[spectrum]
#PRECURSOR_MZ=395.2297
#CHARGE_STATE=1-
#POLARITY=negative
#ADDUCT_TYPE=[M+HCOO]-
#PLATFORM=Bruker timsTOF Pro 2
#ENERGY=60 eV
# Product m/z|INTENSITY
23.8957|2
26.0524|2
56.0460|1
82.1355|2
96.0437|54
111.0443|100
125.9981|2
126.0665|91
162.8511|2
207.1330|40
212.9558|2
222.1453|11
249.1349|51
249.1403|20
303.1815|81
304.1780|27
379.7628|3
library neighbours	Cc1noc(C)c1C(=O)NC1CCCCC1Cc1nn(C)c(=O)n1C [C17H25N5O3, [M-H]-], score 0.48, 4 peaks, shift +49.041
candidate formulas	C16H32F2N4S (-0.2 ppm), C18H30N4O3 (-0.8 ppm), C14H26N10O (+6.8 ppm), C14H34N6S2 (+8.2 ppm); 19 CHNOPSFCl formulas within 10 ppm
formula	C18H30N4O3
fragments	303.1815 C16H23N4O2-; 249.1349 C12H17N4O2-; 126.0665 C5H8N3O-; 111.0443 C6H7O2-; 96.0437 C5H6NO-
rdbe	6
smiles	CCOC1CC(C(=O)NC2CCCCC2Cc2nn(C)c(=O)n2C)C1
